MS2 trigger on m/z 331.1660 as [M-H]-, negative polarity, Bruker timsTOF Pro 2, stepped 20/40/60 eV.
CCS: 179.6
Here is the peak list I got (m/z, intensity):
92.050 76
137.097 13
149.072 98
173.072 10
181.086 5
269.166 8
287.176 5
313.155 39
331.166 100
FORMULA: C18H24N2O4
SMILES: CNC(=O)c1ccccc1NC(=O)CC1(CC(=O)O)CCCCC1
